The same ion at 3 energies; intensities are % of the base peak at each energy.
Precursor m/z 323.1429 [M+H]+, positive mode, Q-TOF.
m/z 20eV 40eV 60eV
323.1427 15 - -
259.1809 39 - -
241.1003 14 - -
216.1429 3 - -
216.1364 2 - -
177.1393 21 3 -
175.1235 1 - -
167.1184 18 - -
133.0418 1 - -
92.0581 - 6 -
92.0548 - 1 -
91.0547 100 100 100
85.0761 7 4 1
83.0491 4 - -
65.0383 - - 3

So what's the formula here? C16H22N2O3S
Can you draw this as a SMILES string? C1CCC1C(=O)N1CCN(S(=O)(=O)Cc2ccccc2)CC1
